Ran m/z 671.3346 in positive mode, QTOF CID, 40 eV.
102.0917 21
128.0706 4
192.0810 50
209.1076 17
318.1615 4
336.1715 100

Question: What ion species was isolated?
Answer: [2M+H]+
Question: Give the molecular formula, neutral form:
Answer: C20H21N3O2
Question: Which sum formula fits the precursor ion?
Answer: C40H43N6O4+
Question: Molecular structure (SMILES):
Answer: N#Cc1ccccc1-c1ccc(CNC(=O)N2CCCC2CO)cc1
